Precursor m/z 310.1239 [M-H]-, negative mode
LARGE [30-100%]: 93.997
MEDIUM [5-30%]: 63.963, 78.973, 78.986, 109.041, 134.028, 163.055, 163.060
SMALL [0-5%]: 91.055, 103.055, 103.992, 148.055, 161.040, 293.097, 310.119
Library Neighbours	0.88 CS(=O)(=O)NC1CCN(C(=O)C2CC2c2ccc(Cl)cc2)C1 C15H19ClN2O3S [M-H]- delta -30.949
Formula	C14H21N3O3S
Name	N-[1-(2-amino-3-phenylpropanoyl)pyrrolidin-3-yl]methanesulfonamide
Smiles	CS(=O)(=O)NC1CCN(C(=O)C(N)Cc2ccccc2)C1
Instrument	Bruker timsTOF Pro 2
Collision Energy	40 eV
Ccs	175.2
